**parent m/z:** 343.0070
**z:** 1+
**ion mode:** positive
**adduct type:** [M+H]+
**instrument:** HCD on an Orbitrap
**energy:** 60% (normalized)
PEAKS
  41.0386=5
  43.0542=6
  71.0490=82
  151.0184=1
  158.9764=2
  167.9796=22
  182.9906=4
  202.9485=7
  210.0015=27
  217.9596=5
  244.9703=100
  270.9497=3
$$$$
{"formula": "C14H12Cl2N2O2S", "smiles": "O=C(Nc1nc(-c2ccc(Cl)cc2Cl)cs1)C1CCCO1"}
